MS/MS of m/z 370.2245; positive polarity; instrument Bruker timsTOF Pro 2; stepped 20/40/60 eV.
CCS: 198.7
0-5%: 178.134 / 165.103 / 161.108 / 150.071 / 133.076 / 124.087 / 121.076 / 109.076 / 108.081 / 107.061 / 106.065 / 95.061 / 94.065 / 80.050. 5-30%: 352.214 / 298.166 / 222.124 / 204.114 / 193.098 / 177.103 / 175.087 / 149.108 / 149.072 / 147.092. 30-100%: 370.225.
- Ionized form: [M+H]+
- What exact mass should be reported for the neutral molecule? 369.2165
- So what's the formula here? C20H27N5O2
- Which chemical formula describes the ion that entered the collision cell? C20H28N5O2+
- Main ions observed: 352.214 C20H26N5O+, 177.103 C10H13N2O+, 149.072 C8H9N2O+
- Detected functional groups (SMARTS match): amide, imidazole, pyrazole
- Compound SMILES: CC1Cc2c(nn(C)c2C(=O)N2CCc3c(ncn3C3CCC3)C2)C(C)O1
